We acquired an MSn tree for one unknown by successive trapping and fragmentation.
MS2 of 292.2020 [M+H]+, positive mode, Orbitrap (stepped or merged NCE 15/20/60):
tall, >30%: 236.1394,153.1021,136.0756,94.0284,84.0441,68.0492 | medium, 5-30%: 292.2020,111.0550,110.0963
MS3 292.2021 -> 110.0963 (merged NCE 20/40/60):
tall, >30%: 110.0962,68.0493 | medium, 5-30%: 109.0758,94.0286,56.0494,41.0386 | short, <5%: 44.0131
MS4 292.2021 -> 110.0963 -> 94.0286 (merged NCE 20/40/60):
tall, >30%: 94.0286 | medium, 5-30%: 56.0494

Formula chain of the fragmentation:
C16H26N3O2+ -(C9H14N2O2)-> C7H12N+
1. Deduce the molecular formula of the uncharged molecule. C16H25N3O2
2. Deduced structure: c1ccc(C(=O)NC2CC(=O)N(C(C)(C)C)C2)n1C(C)C
